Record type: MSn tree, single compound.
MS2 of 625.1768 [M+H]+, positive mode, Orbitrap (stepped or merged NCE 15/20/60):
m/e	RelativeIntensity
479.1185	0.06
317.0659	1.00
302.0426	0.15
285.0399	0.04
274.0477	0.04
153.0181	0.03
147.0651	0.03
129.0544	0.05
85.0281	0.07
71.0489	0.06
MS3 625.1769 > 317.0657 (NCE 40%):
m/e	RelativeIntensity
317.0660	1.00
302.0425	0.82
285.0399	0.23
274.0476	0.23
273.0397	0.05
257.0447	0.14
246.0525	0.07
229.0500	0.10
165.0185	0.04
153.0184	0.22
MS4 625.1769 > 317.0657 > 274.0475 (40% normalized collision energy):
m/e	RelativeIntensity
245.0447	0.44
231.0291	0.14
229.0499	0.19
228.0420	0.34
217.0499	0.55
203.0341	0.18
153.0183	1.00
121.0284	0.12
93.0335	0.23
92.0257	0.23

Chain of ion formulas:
C28H33O16+ -(C12H20O9)-> C16H13O7+ -(C2H3O)-> C14H10O6+
1. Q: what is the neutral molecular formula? C28H32O16
2. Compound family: Phenylpropanoids and polyketides > Flavonoids > Flavonoid glycosides
3. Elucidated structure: COc1cc(-c2oc3cc(O)cc(O)c3c(=O)c2OC2OC(COC3OC(C)C(O)C(O)C3O)C(O)C(O)C2O)ccc1O
